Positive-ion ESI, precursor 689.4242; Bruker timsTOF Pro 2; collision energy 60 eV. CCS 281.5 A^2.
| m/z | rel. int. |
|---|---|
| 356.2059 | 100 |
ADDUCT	[2M+Na]+
NEUTRAL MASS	333.2165
FORMULA	C17H27N5O2
FRAGMENTS	356.2059 C17H27N5NaO2+
